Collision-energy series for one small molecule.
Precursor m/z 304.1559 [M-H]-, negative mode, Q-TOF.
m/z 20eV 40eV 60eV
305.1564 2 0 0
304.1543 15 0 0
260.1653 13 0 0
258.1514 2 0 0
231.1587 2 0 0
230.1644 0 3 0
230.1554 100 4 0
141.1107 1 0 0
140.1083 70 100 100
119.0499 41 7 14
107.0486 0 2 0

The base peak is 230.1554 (C15H20NO-) when the collision energy is low and 140.1083 (C8H14NO-) when it is high.
- What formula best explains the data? C17H23NO4
- Structure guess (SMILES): COc1ccc(CNC(=O)C2CCCC(C)C2)cc1C(=O)O
- Identify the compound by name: 2-methoxy-5-{[(3-methylcyclohexyl)formamido]methyl}benzoic acid
